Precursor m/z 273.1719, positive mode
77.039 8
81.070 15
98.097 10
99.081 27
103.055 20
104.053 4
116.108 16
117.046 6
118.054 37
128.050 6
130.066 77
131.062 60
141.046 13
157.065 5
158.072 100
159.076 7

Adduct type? [M+H]+
Exact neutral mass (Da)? 272.1637
Formula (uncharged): C15H20N4O
Q: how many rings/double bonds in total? 8
Connectivity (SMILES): CC1(CNCc2c[nH]nc2-c2cccnc2)CCCO1
Common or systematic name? [(2-methyloxolan-2-yl)methyl]({[3-(pyridin-3-yl)-1H-pyrazol-4-yl]methyl})amine
MS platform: Bruker timsTOF Pro 2
CE: 40 eV
Collision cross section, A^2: 161.9
